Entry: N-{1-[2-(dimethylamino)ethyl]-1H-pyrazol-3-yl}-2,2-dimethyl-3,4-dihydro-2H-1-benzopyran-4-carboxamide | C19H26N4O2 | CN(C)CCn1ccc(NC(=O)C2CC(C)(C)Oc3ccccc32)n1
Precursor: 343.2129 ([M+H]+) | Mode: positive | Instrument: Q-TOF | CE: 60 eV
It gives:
       m/e         RA
---------------------
    70.066       0.08
    72.082       1.00
    91.055       0.03
   107.050       0.05
   110.072       0.03
   146.073       0.03
   161.097       0.06
CCS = 186.8
